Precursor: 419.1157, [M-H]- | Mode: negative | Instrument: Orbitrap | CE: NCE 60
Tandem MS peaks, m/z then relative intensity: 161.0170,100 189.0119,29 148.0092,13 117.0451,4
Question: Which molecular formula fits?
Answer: C20H19F3N4OS
Question: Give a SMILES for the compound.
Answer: O=C(CSc1nc2ccccc2[nH]1)N1CCN(c2cccc(C(F)(F)F)c2)CC1
